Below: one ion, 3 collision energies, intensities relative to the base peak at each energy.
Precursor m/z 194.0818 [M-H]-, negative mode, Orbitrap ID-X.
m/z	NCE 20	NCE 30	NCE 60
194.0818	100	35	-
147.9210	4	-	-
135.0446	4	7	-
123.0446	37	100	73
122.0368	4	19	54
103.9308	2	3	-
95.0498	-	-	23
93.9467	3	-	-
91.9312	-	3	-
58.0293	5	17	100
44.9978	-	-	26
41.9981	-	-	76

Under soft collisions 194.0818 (C10H12NO3-) leads; under hard collisions 58.0293 (C2H4NO-) leads.
Q: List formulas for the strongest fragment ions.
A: 123.0446 C7H7O2-, 122.0368 C7H6O2-, 95.0498 C6H7O-, 58.0293 C2H4NO-, 41.9981 CNO-
Q: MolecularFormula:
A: C10H13NO3
Q: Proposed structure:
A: CC(=O)NCCc1ccc(O)c(O)c1
Q: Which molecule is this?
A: N-Acetyldopamine
Q: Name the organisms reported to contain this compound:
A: Apis mellifera
